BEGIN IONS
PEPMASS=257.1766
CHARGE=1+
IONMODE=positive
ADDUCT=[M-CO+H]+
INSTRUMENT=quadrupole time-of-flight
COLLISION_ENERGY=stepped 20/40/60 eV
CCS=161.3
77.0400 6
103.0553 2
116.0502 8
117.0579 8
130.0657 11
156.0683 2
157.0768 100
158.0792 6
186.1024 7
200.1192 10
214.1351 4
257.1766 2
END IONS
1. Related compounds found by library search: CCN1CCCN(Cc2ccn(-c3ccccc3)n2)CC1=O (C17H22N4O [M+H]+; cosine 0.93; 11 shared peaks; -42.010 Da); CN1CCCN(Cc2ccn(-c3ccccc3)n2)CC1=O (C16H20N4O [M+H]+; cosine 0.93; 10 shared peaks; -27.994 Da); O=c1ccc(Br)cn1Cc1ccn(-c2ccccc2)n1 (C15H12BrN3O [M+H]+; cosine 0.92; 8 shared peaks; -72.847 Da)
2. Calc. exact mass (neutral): 284.1637
3. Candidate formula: C16H20N4O
4. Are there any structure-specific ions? 77.0400 = phenyl
5. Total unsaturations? 9
6. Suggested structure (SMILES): CC1C(=O)NCCCN1Cc1ccn(-c2ccccc2)n1
